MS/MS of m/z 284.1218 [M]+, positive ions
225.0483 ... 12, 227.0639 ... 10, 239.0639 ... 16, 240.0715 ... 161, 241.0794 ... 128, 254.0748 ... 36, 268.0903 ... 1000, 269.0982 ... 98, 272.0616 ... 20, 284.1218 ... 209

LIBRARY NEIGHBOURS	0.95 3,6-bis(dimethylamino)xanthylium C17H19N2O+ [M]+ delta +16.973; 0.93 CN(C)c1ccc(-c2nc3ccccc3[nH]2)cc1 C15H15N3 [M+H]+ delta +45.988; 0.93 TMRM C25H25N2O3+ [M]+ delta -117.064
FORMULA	C16H18N3S+
FRAGMENTS	269.0982 C15H15N3S+; 268.0903 C15H14N3S+; 254.0748 C14H12N3S+; 241.0794 C14H13N2S+; 240.0715 C14H12N2S+
CLASS	Organoheterocyclic compounds / Benzothiazines
SMILES	CN(C)c1ccc2nc3ccc(=[N+](C)C)cc-3sc2c1
INSTRUMENT	Orbitrap ID-X
COLLISION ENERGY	NCE 60
